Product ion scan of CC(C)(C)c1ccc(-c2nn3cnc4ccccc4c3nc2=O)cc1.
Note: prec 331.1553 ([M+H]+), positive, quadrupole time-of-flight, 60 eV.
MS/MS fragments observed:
LARGE [over 30%]: 102.0345 129.0453. MEDIUM [5 to 30%]: 77.0395 [C6H5+] 91.0550 105.0705 115.0550 [C9H7+] 116.0502 117.0705 [C9H9+] 130.0437 130.0658 172.0513 287.1296 [C18H15N4+].
